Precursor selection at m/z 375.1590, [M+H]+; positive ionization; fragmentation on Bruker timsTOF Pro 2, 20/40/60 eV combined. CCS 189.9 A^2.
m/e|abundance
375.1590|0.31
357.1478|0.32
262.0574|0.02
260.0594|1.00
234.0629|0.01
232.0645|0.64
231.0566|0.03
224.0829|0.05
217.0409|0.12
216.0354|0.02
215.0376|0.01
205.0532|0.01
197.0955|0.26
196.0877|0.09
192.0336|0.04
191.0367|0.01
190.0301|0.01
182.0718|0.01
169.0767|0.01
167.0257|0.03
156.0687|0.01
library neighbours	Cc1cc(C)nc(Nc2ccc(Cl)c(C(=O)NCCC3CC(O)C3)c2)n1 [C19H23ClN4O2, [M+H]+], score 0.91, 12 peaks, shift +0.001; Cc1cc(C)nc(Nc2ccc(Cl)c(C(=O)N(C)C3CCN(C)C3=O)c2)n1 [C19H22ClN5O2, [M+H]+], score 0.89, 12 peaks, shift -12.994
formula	C19H23ClN4O2
fragments	357.1478 C19H22ClN4O+, 260.0594 C13H11ClN3O+, 232.0645 C12H11ClN3+, 217.0409 C13H10ClO+, 196.0877 C12H10N3+
neutral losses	H2O (water) to 357.1478
smiles	c1(Nc2ccc(Cl)c(C(=O)N3CCCC(C)(O)C3)c2)nc(C)cc(C)n1
